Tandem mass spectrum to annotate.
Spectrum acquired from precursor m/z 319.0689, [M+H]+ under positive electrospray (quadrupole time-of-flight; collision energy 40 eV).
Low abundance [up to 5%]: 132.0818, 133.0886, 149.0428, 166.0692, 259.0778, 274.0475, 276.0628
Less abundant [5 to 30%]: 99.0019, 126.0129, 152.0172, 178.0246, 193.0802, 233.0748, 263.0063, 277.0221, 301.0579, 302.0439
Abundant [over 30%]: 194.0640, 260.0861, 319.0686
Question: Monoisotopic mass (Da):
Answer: 318.0609
Question: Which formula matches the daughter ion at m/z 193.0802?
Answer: C10H13N2S+
Question: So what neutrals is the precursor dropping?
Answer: H3N (ammonia) to 302.0439; H2O (water) to 301.0579
Question: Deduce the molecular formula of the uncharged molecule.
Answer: C14H14N4OS2
Question: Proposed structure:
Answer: CC1CCc2c(sc3nc(Cc4cnsn4)[nH]c(=O)c23)C1
